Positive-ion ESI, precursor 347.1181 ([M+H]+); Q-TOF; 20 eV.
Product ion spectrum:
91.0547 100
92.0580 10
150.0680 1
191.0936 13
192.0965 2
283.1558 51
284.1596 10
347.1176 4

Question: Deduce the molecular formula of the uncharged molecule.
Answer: C16H18N4O3S
Question: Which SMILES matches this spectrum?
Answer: O=C(c1cnccn1)N1CCN(S(=O)(=O)Cc2ccccc2)CC1
Question: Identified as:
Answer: 2-(4-phenylmethanesulfonylpiperazine-1-carbonyl)pyrazine
